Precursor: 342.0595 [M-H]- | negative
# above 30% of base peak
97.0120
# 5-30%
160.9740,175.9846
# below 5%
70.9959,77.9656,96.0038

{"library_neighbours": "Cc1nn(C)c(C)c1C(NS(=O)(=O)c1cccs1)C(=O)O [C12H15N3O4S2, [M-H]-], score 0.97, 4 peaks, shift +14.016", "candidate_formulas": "C13H17N3O4S2 (+2.1 ppm), C17H13NO7 (-7.1 ppm), C9H10F5N7S (+8.5 ppm), C11H19Cl2N3O5 (-9.9 ppm); 97 CHNOPSFCl formulas within 10 ppm", "formula": "C13H17N3O4S2", "fragments": "175.9846 C5H6NO2S2-; 160.9740 C5H5O2S2-; 97.0120 C5H5S-", "rdbe": "7", "smiles": "Cc1ccsc1S(=O)(=O)NC(C(=O)O)c1c(C)nn(C)c1C", "instrument": "Bruker timsTOF Pro 2", "collision_energy": "40 eV", "ccs": "172.5"}
